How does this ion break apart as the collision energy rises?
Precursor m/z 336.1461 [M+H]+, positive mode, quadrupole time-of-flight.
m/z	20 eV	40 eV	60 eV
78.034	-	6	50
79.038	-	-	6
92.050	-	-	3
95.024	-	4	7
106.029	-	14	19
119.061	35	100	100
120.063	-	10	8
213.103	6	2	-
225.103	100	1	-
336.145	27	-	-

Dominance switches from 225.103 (C14H13N2O+) to 119.061 (C7H7N2+) across the collision energy range.
Neutral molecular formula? C18H17N5O2
Deduced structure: CN(C(=O)c1ccncc1)c1ccc(CNC(=O)c2cc[nH]n2)cc1
